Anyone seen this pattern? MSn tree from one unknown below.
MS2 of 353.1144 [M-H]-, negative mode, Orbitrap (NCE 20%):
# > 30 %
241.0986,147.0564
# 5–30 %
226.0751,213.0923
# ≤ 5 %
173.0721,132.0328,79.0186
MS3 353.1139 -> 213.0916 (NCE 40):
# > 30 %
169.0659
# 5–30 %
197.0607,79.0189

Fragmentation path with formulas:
C19H17N2O5- -(C5H4N2O3)-> C14H13O2-
1. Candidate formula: C19H18N2O5
2. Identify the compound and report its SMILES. COc1ccc(C2=NN(C(=O)C3CC3C(=O)O)C(c3ccco3)C2)cc1
